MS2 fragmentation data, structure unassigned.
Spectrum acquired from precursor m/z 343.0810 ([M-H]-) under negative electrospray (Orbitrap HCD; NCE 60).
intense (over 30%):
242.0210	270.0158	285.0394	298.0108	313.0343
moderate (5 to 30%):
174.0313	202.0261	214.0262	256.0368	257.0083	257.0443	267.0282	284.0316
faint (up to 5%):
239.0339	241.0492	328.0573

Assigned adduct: [M-H]-. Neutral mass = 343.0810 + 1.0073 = 344.0883 Da.
The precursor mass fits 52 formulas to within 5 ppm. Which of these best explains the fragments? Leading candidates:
C10H20N2O9S -2.0 ppm, 95%
C16H18F2O4S -3.2 ppm, 99%
C18H16O7 -3.9 ppm, 100%
Fragment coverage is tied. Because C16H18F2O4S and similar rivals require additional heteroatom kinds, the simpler C18H16O7 is chosen (-3.9 ppm; RDBE 11).
Taking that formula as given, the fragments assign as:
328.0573 C17H12O7-, loss of a methyl radical (CH3)
313.0343 C16H9O7-, loss of C2H6
285.0394 C15H9O6-, loss of C3H6O
284.0316 C15H8O6-, loss of C3H7O
267.0282 C15H7O5-, loss of C3H8O2
174.0313 C10H6O3-, loss of C8H9O4
Into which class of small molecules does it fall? Benzenoids / Anthracenes
Where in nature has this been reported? Senna obtusifolia, Senna tora, Laurencia obtusa, Laurencia dendroidea
Verdict: Obtusin, formula C18H16O7, SMILES COc1cc2c(c(O)c1OC)C(=O)c1c(cc(C)c(O)c1OC)C2=O.
